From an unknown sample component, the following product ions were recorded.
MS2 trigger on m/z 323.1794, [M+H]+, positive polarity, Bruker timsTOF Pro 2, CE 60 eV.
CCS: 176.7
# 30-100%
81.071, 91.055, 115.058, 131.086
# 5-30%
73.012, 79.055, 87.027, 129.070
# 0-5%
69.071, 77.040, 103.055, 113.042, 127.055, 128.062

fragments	131.086 C10H11+; 115.058 C6H11S+; 91.055 C7H7+; 81.071 C6H9+; 79.055 C6H7+
formula	C17H26N2O2S
groups	alcohol; urea; thioether; benzene ring
smiles	N(C(=O)NCC1(C)CCCS1)C(CCCO)c1ccccc1
